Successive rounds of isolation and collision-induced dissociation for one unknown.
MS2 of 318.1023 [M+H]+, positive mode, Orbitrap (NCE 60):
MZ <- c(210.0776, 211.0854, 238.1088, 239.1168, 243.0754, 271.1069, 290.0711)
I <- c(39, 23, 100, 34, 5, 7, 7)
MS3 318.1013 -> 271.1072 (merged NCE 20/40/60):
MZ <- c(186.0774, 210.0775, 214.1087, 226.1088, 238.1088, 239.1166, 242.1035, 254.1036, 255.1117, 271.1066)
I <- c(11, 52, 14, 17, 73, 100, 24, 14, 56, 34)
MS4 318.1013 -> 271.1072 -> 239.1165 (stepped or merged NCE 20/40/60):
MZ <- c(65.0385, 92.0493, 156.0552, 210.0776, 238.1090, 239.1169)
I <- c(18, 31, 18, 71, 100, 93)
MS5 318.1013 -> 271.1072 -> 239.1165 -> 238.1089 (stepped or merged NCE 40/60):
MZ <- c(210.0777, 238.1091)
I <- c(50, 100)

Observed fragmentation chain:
C14H16N5O2S+ -(CH3S)-> C13H13N5O2+ -(O2)-> C13H13N5+ -(H)-> C13H12N5+
{"formula": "C14H15N5O2S", "smiles": "CCn1cnc2c(Nc3ccc(S(C)(=O)=O)cc3)ncnc21"}
